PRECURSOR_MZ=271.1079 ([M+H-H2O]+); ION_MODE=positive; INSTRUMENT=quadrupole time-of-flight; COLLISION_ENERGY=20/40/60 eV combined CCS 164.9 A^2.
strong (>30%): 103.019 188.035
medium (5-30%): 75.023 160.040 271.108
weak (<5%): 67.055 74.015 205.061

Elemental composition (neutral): C15H16N2O4. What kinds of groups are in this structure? amide; imide; alcohol; benzene ring. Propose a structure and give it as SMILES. CN1C(=O)c2ccc(C(=O)NC3CC(C)(O)C3)cc2C1=O.
